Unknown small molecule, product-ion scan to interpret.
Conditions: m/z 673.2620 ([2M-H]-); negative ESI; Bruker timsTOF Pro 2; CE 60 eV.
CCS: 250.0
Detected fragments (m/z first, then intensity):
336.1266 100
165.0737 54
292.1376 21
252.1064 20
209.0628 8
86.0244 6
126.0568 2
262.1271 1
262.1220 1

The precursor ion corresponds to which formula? C34H45N2O8S2-
m/z 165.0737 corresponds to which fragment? C10H13S-
What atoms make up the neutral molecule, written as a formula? C17H23NO4S
What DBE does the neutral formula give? 7
Structure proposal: O=C(O)CC1CN(C(=O)C2(c3cccs3)CCCCC2)CCO1
Any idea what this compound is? 2-{4-[1-(thiophen-2-yl)cyclohexanecarbonyl]morpholin-2-yl}acetic acid
